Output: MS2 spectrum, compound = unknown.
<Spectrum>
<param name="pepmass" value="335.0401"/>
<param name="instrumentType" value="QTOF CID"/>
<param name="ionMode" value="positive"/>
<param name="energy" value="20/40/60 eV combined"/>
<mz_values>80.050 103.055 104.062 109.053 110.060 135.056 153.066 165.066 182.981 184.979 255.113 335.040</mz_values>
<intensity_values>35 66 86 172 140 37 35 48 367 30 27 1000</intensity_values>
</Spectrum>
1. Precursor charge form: [M+H]+
2. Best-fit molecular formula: C15H15BrN2O2
3. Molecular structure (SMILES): Cc1cccc(CNC(=O)c2ccn(C)c(=O)c2)c1Br
4. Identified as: N-[(2-bromo-3-methylphenyl)methyl]-1-methyl-2-oxo-1,2-dihydropyridine-4-carboxamide
